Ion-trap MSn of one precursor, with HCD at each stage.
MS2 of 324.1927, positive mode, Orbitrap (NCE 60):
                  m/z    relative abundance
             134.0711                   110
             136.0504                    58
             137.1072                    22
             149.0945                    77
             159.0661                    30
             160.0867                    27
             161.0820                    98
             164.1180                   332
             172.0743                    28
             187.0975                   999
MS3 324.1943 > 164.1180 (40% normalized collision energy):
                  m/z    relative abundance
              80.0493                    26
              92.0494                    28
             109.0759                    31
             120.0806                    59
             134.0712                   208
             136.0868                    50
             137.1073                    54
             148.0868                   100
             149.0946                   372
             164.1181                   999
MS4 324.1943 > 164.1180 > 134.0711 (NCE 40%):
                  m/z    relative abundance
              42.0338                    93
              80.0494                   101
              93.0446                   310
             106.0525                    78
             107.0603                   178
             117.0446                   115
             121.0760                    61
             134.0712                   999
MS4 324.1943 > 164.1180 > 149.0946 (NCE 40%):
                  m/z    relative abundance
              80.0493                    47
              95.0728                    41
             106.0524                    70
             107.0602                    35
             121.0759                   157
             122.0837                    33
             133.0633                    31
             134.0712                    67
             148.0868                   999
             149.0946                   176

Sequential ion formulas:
C17H22N7+ -(C8H8N4)-> C9H14N3+ -(C2H6)-> C7H8N3+
C17H22N7+ -(C8H8N4)-> C9H14N3+ -(CH3)-> C8H11N3+
- Ionized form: [M+H]+
- Molecular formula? C17H21N7
- Which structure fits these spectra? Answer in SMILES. CCc1c(C)ncnc1N1CCN(c2nccn3nccc23)CC1
